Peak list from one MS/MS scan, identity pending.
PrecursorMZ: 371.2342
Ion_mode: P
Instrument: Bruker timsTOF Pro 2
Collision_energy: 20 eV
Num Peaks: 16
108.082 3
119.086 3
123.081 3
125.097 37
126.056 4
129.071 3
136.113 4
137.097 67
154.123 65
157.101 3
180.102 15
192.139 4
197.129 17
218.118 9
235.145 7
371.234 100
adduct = [M+H]+
formula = C22H30N2O3
smiles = O=C(NCC1(c2ccccc2)CCOCC1)N1CC2(CCCO2)C1C1CC1
